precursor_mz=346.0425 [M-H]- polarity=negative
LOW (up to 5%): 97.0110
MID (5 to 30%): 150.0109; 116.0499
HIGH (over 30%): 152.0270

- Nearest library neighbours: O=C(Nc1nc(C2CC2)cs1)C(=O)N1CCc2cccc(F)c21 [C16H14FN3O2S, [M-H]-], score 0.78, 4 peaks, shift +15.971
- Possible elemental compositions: C16H14ClN3O2S (+0.7 ppm), C12H12F2N3O5P (+4.4 ppm), C11H16F3NO4S2 (+7.2 ppm), C10H12F3NO9 (+9.7 ppm); 108 CHNOPSFCl formulas within 10 ppm
- Which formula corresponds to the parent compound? C16H14ClN3O2S
- Tentative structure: O=C(Nc1nc(C2CC2)cs1)C(=O)N1CCc2cc(Cl)ccc21
- Which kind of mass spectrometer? Bruker timsTOF Pro 2
- Which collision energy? 40 eV
- CCS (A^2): 196.5
